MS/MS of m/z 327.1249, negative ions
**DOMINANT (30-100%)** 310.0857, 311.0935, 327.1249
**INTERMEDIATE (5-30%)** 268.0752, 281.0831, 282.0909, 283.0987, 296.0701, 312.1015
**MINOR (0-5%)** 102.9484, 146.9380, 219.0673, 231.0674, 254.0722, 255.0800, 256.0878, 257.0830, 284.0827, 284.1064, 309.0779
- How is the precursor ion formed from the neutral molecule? [M-H]-
- State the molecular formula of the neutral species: C20H16N4O
- Can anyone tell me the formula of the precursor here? C20H15N4O-
- DBE: 15
- Predicted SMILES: COc1cccc(Nc2cc(C)c(C#N)c3nc4ccccc4n23)c1
- MS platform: Orbitrap ID-X, MSn scans merged into one pseudo-MS2
- Energy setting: stepped or merged NCE 20/40/45/60
